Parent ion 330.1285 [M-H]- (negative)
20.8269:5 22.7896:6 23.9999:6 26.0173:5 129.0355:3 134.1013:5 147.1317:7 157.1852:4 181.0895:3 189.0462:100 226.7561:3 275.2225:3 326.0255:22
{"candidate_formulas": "C17H21N3O2S (+1.0 ppm), C9H20ClF2N7O2 (+6.9 ppm), C10H21F3N5O2P (-8.2 ppm), C9H22FN5O5S (+9.7 ppm); 52 CHNOPSFCl formulas within 10 ppm", "formula": "C17H21N3O2S", "precursor_ion": "C17H20N3O2S-", "rdbe": "9", "name": "3-[2-(5-methylthiophen-2-yl)pyridin-3-yl]-1-(oxepan-4-yl)urea", "smiles": "Cc1ccc(-c2ncccc2NC(=O)NC2CCCOCC2)s1", "instrument": "Bruker timsTOF Pro 2", "collision_energy": "20 eV", "ccs": "193.3"}
